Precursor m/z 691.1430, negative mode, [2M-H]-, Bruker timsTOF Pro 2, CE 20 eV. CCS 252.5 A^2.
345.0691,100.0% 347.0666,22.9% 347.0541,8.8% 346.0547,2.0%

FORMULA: C14H19ClN2O4S
PRECURSOR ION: C28H37Cl2N4O8S2-
RDBE: 6
